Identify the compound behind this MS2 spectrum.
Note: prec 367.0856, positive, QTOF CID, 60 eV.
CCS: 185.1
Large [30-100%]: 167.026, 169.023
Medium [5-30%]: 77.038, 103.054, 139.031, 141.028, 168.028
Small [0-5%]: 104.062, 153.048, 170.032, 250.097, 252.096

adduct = [M+Na]+
diagnostic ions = 77.038 = phenyl
formula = C15H21ClN2O3S
rdbe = 6
groups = amide; sulfonamide; benzene ring; pyrrolidine; aryl chloride
name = 1-[1-(2-chloro-4,5-dimethylbenzoyl)pyrrolidin-2-yl]-N-methylmethanesulfonamide
smiles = CNS(=O)(=O)CC1CCCN1C(=O)c1cc(C)c(C)cc1Cl
